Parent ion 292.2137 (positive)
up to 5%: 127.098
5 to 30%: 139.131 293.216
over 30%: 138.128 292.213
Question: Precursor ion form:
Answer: [M+H]+
Question: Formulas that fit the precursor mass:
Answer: C15H25N5O (+1.8 ppm), C12H26FN5O2 (-2.2 ppm), C14H30ClN3O (-4.5 ppm), C14H29NO5 (+6.4 ppm); 7 CHNOPSFCl formulas within 10 ppm
Question: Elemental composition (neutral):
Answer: C15H25N5O
Question: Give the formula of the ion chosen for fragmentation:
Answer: C15H26N5O+
Question: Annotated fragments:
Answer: 138.128 C9H16N+
Question: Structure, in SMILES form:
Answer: C12CCCCC1C(C(=O)NCc1cn(CC)nn1)NCC2
Question: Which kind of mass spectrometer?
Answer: Bruker timsTOF Pro 2
Question: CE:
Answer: 20 eV
Question: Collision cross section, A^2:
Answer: 170.9
